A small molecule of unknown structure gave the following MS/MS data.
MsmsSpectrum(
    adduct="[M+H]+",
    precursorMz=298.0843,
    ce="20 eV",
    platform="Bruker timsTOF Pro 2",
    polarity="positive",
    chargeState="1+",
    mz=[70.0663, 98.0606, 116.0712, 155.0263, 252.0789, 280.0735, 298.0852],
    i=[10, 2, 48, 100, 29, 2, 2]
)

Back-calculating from [M+H]+, 298.0843 - 1.0073 yields a neutral mass of 297.0770 Da.
The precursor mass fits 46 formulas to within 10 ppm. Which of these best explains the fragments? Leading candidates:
C9H13F2N3O6 -0.7 ppm, 95%
C14H16ClNO4 +0.8 ppm, 95%
C13H16NO5P +1.4 ppm, 95%
Although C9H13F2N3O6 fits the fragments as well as C14H16ClNO4 does, the formula is C14H16ClNO4 (+0.8 ppm, RDBE 7).
Candidate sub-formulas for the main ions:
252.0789 C13H15ClNO2+, loss of formic acid (or H2O + CO) (CH2O2)
155.0263 C8H8ClO+, loss of C6H9NO3
116.0712 C5H10NO2+, loss of C9H7ClO2
70.0663 C4H8N+, loss of C10H9ClO4
Each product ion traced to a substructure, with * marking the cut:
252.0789 *C1(NC(=O)Cc2ccc(OC)cc2Cl)CCC1
155.0263 *Cc1ccc(OC)cc1Cl
116.0712 *NC1(C(=O)O)CCC1
70.0663 *NC1(*)CCC1
Conclusion: 1-[2-(2-chloro-4-methoxyphenyl)acetamido]cyclobutane-1-carboxylic acid, C14H16ClNO4, COc1ccc(CC(=O)NC2(C(=O)O)CCC2)c(Cl)c1.
